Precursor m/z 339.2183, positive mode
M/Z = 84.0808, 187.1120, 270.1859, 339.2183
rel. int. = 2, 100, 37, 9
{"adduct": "[M+H]+", "candidate_formulas": "C17H35FOS2 (-0.9 ppm), C20H26N4O (+1.1 ppm), C16H31FO6 (+1.6 ppm); 13 CHNOPSFCl formulas within 5 ppm", "formula": "C20H26N4O", "smiles": "O=C(c1ccc(C2CCCCC2)cc1)N1CCCC(n2ccnn2)C1", "instrument": "Orbitrap ID-X", "collision_energy": "NCE 20"}
